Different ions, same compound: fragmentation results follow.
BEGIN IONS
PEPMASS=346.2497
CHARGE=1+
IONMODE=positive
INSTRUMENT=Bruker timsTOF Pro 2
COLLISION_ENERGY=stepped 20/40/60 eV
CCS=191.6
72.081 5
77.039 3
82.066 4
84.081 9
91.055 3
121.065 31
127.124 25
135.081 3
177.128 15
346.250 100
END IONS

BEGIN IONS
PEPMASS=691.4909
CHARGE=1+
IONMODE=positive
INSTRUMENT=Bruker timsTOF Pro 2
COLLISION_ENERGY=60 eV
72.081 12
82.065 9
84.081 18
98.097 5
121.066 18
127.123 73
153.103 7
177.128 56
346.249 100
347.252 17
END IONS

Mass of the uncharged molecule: 345.2424 from 346.2497 as [M+H]+; 345.2418 from 691.4909 as [2M+H]+.
formula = C20H31N3O2
fragments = from the [M+H]+ precursor, 177.128 C12H17O+; 127.124 C7H15N2+; 121.065 C8H9O+; 84.081 C5H10N+; 72.081 C4H10N+
smiles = Cc1ccc(CNC(=O)N2CCN3CCC2CC3)c(OCC(C)C)c1
